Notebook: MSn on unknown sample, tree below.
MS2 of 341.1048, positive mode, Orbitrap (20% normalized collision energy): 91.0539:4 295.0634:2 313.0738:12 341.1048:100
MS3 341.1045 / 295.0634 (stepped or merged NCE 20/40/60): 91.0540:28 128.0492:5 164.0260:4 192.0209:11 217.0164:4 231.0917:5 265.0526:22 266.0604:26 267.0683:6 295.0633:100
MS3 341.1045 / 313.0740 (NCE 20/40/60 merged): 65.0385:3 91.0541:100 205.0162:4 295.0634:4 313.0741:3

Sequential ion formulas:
C19H18ClN2O2+, minus C2H6O gives C17H12ClN2O+
C19H18ClN2O2+, minus C2H4 gives C17H14ClN2O2+
adduct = [M+H]+
formula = C19H17ClN2O2
smiles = CCOC(=O)c1cnc2c(Cl)cccc2c1NCc1ccccc1
